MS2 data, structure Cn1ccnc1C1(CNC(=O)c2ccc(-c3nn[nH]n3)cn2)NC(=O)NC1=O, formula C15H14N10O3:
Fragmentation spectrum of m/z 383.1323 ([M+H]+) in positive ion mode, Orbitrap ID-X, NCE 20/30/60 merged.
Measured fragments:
383.1322 6 C15H15N10O3+
355.1262 28
181.0721 100 C7H9N4O2+
175.0616 38 C8H7N4O+
164.0456 35 C7H6N3O2+
138.0663 10 C6H8N3O+
136.0506 63 C6H6N3O+
121.0396 8 C6H5N2O+
110.0713 83 C5H8N3+
108.0556 15 C5H6N3+
90.0338 6 C6H4N+
83.0603 9 C4H7N2+
